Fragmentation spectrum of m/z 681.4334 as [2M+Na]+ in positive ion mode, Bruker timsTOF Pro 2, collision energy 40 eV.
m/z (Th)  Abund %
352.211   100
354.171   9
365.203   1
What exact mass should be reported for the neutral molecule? 329.2216. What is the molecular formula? C18H27N5O. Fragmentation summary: 352.211 C18H27N5NaO+.
